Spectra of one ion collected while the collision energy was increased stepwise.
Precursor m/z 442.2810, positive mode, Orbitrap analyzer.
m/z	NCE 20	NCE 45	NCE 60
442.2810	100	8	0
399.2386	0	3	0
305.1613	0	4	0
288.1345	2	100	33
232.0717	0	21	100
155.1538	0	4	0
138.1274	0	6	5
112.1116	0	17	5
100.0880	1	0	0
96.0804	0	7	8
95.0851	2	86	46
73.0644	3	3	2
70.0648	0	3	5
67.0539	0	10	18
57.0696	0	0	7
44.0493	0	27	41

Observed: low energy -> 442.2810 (C24H36N5O3+) base peak; high energy -> 232.0717 (C11H10N3O3+) base peak.
Which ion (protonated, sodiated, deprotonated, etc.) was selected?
[M+H]+
Suggest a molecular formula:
C24H35N5O3
Output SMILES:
CC(C)Cn1c(=O)[nH]c(=O)c2c(C(=O)N3CCCC34CCN(C)CC4)cc(C(C)C)nc21
